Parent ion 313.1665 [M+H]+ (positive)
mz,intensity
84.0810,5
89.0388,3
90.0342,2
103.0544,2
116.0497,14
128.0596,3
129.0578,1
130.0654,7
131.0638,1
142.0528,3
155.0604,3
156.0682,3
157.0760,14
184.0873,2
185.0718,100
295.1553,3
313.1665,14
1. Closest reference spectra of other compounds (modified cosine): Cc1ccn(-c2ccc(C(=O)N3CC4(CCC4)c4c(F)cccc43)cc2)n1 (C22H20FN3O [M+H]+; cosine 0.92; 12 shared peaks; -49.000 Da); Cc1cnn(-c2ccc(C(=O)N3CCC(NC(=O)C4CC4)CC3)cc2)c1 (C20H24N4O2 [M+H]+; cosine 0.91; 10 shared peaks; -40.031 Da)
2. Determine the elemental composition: C17H20N4O2
3. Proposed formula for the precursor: C17H21N4O2+
4. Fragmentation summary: 185.0718 C11H9N2O+, 157.0760 C10H9N2+, 156.0682 C10H8N2+, 155.0604 C10H7N2+, 130.0654 C9H8N+, 128.0596 C5H8N2O2+, 116.0497 C8H6N+, 84.0810 C5H10N+
5. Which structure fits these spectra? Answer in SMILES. Cc1ccn(-c2ccc(C(=O)NC3CCCCNC3=O)cc2)n1
6. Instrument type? Bruker timsTOF Pro 2
7. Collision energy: stepped 20/40/60 eV
8. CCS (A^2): 186.0
